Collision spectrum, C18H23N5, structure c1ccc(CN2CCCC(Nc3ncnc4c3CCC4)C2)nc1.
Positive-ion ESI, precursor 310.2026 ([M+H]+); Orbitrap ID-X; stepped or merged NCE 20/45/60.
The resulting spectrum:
{"mz": [82.0647,83.0726,96.0804,106.0647,121.0757,158.0960,175.1228,202.1336,310.2025],
 "rel": [3,4,2,16,6,2,75,67,100]}
